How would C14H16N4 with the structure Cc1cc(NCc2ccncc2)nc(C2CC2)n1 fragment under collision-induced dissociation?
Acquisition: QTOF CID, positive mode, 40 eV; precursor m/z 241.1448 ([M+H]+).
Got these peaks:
weak: 82.0527 106.0656 123.0797 [C6H9N3+] 131.0605 [C8H7N2+] 132.0682 [C8H8N2+] 133.0769 [C8H9N2+] 134.0720 [C7H8N3+] 150.1023 [C8H12N3+]
medium: 65.0392 68.0501 148.0876 [C8H10N3+] 241.1454 [C14H17N4+]
strong: 92.0502 [C6H6N+]
Collision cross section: 160.6
